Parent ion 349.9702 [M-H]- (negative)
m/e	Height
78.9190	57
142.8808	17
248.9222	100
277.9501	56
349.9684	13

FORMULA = C11H14BrNO5S
PRECURSOR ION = C11H13BrNO5S-
FRAGMENTS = 277.9501 C8H9BrNO3S-; 248.9222 C7H6BrO3S-; 78.9190 Br-
DIAGNOSTIC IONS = 78.9190 = bromide
SMILES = COc1ccc(S(=O)(=O)N(C)C(C)C(=O)O)c(Br)c1
INSTRUMENT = Bruker timsTOF Pro 2
COLLISION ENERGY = 20 eV
CCS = 167.8
